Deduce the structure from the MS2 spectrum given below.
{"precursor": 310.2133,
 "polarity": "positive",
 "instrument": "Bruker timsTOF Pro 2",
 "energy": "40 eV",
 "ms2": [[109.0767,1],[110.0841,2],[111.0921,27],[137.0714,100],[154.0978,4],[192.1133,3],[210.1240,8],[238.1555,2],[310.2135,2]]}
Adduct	[M+H]+
Neutral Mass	309.2052
Precursor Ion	C16H28N3O3+
Fragments	210.1240 C10H16N3O2+, 137.0714 C7H9N2O+, 111.0921 C6H11N2+
Formula	C16H27N3O3
Rdbe	5
Groups	amide, alcohol, pyrazole
Smiles	CCOC1CC(O)(CNC(=O)c2c(C)nn(C)c2C)C1(C)C
